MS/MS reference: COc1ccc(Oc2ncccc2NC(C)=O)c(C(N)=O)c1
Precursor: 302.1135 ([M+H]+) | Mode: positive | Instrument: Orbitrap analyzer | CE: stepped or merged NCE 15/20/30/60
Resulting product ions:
43.018, 27
95.049, 168
110.071, 634
111.055, 21
123.044, 71
134.071, 47
141.055, 32
151.039, 328
152.082, 999
302.115, 42
